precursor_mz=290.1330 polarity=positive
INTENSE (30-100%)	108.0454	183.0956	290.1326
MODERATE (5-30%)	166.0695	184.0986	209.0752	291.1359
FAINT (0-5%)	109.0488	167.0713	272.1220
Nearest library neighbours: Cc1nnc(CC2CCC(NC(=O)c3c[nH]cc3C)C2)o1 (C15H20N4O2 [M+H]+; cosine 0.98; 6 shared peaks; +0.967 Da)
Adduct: [M+H]+
Calc. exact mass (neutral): 289.1249
State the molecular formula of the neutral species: C15H19N3OS
Annotate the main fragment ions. 209.0752 C10H13N2OS+, 183.0956 C9H15N2S+, 166.0695 C9H12NS+, 108.0454 C6H6NO+
Give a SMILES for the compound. Cc1nc2c(s1)CCCC2CNC(=O)c1cc[nH]c1C
What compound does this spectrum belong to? 2-methyl-N-[(2-methyl-4,5,6,7-tetrahydro-1,3-benzothiazol-4-yl)methyl]-1H-pyrrole-3-carboxamide
Instrument: Bruker timsTOF Pro 2
CE: 20 eV
CCS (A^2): 167.5
